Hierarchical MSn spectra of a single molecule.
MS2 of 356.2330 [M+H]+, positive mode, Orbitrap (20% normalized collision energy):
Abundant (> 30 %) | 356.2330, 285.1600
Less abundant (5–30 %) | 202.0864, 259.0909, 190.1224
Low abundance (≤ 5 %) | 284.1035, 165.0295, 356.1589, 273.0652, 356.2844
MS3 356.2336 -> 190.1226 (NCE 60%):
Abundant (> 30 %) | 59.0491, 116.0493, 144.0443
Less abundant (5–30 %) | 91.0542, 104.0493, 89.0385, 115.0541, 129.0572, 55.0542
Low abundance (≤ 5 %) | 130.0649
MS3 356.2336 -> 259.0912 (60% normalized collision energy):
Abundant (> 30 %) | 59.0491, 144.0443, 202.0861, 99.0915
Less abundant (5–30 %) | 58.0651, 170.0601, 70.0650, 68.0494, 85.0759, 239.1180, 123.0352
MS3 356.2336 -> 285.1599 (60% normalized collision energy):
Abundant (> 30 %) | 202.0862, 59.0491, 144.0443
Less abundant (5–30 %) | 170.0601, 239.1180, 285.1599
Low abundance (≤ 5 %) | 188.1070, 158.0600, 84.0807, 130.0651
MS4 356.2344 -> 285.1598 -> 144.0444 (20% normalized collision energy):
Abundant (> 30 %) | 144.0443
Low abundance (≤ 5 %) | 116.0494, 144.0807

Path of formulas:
C21H30N3O2+ -(C4H9N)-> C17H21N2O2+ -(C8H15NO)-> C9H6NO+
Formula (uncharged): C21H29N3O2. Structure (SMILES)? COCCn1cc(C(=O)N2CCCC2CN2CCCC2)c2ccccc21.
